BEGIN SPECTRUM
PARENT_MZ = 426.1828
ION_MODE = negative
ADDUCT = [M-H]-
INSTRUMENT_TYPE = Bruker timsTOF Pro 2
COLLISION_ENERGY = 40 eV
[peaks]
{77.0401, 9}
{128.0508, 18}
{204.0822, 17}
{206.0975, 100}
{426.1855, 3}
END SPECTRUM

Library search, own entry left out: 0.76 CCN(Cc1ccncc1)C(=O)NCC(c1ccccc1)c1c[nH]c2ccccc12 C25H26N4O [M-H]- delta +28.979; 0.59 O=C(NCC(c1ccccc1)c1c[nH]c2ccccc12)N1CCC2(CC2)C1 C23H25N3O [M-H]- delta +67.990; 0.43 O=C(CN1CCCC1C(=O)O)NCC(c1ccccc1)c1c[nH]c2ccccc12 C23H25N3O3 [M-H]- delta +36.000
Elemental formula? C26H25N3O3
Which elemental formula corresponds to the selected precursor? C26H24N3O3-
Hydrogen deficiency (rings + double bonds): 16
Best-matching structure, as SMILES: O=C(NC1CCN(C(=O)c2ccco2)CC1)c1cc2ccccc2n1Cc1ccccc1
